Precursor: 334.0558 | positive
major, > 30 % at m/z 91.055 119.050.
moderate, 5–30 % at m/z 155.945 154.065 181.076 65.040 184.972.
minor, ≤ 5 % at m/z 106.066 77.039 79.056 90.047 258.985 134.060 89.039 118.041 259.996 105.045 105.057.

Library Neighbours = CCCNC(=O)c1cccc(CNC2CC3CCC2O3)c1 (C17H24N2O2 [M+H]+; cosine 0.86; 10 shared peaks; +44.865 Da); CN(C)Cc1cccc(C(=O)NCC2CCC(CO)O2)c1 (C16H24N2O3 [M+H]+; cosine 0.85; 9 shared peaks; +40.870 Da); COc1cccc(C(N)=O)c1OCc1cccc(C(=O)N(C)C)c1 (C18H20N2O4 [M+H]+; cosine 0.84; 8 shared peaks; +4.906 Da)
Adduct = [M+H]+
Formula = C15H16BrN3O
Fragments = 184.972 C6H6BrN2+; 181.076 C12H9N2+; 155.945 C5H3BrN+; 119.050 C8H7O+; 91.055 C7H7+
Smiles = CCNC(=O)c1cccc(CNc2ncccc2Br)c1
Instrument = Bruker timsTOF Pro 2
Collision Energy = 60 eV
Ccs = 170.1
